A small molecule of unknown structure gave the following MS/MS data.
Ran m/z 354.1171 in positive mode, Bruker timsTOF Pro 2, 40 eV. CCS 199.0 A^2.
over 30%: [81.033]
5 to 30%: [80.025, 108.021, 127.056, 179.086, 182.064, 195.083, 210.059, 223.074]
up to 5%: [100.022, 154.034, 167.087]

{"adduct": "[M+H]+", "formula": "C20H19NO3S", "smiles": "O=C(c1ccc(COc2ccc3ccccc3c2)o1)N1CCSCC1", "name": "4-{5-[(naphthalen-2-yloxy)methyl]furan-2-carbonyl}thiomorpholine"}
